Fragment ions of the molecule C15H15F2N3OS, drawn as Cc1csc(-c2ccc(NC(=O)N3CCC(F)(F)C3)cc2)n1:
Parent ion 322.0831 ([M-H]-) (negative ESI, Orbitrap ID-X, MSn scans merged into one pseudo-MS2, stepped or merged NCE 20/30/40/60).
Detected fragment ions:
BIG PEAKS	117.046 189.049 302.077 322.083
MID-SIZE PEAKS	66.035 70.996 215.028
SMALL PEAKS	41.998 84.025 90.035
